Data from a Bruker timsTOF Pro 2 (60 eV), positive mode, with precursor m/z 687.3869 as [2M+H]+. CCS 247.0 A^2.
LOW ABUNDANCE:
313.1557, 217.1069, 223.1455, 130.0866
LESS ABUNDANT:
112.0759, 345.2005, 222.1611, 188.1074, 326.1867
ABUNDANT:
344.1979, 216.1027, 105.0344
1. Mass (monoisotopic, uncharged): 343.1896
2. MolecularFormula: C19H25N3O3
3. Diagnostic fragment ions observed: 105.0344 = benzoyl
4. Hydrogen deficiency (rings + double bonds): 9
5. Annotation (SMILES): O=C(NC1CCC(=O)N(C)C1)C1CCCN(C(=O)c2ccccc2)C1
6. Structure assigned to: 1-benzoyl-N-(1-methyl-6-oxopiperidin-3-yl)piperidine-3-carboxamide
